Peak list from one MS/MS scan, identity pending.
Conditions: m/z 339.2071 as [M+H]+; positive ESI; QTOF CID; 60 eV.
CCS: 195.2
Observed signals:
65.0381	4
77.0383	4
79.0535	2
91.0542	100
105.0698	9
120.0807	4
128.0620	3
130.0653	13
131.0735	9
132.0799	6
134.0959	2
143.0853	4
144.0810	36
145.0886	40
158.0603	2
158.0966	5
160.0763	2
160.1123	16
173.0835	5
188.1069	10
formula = C21H26N2O2
smiles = Cc1cc(C)cc(NC(=O)CC2CN(Cc3ccccc3)CCO2)c1
